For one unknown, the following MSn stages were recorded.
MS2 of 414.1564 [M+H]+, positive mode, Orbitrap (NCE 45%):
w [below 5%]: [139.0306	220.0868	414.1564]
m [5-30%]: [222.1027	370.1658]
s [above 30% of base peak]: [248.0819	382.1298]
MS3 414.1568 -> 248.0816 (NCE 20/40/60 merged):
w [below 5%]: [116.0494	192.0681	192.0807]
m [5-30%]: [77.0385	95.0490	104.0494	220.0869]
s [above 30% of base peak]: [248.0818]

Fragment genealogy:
C23H20N5O3+ -(C8H10N2O2)-> C15H10N3O+
formula	C23H19N5O3
smiles	c1ccc(-c2nn(-c3ccccc3)cc2C(=O)Nc2ccc(NC(=O)OC)cc2)cn1
